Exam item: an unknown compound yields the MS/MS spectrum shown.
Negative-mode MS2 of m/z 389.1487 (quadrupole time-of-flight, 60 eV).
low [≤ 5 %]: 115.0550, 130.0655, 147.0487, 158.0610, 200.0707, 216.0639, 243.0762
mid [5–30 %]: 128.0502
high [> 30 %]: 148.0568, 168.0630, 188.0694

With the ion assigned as [M-H]-, the free molecule has mass 389.1487 + 1.0073 = 390.1560.
Accurate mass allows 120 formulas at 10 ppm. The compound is C21H21F3N2O2 (+1.2 ppm, 11 rings plus double bonds).
Interpreting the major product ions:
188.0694 C9H9F3N-, loss of C12H11NO2
168.0630 C9H8F2N-, loss of C12H12FNO2
148.0568 C9H7FN-, loss of C12H13F2NO2
128.0502 C9H6N-, loss of C12H14F3NO2
115.0550 C9H7-, loss of C12H13F3N2O2
Here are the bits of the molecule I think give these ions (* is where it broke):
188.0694 *Nc1cccc(CCC(F)(F)F)c1
128.0502 *C1Cc2ccccc2CN1*
In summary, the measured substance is CC(=O)N1Cc2ccccc2CC1C(=O)Nc1cccc(CCC(F)(F)F)c1, of composition C21H21F3N2O2.
